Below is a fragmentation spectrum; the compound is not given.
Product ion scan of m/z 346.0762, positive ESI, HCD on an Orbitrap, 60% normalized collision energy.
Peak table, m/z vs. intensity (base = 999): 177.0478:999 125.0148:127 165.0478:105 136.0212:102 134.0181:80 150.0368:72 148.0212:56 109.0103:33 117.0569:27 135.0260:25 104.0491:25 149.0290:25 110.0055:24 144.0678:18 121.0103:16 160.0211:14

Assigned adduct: [M+H]+. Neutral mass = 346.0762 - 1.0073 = 345.0689 Da.
Only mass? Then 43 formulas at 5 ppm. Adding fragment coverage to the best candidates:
C10H13ClFN9S +0.6 ppm, 100%
C16H16N3O2PS -3.4 ppm, 100%
C17H16ClN3OS -3.9 ppm, 100%
C17H16ClN3OS or C10H13ClFN9S? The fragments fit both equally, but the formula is C17H16ClN3OS (-3.9 ppm, RDBE 11).
Given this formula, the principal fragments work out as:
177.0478 C9H9N2S+, loss of C8H8ClNO
165.0478 C8H9N2S+, loss of C9H8ClNO
148.0212 C8H6NS+, loss of C9H11ClN2O
125.0148 C7H6Cl+, loss of C10H11N3OS; chlorobenzyl
Substructure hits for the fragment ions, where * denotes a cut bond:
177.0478 *Cc1cc(-c2cccs2)nn1C
165.0478 *c1cc(-c2cccs2)nn1C
125.0148 *Cc1ccccc1Cl
The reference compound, Cn1nc(-c2cccs2)cc1CNC(=O)Cc1ccccc1Cl, has the formula C17H16ClN3OS.
